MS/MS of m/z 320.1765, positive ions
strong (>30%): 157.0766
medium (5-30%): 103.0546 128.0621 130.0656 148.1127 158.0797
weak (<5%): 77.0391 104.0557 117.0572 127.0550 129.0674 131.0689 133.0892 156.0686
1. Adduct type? [M+H]+
2. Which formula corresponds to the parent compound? C20H21N3O
3. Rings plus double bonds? 12
4. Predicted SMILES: CCc1cccc(C)c1NC(=O)Cn1cc(-c2ccccc2)cn1
5. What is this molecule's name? N-(2-ethyl-6-methylphenyl)-2-(4-phenyl-1H-pyrazol-1-yl)acetamide
6. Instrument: Bruker timsTOF Pro 2
7. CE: 40 eV
8. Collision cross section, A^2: 183.7
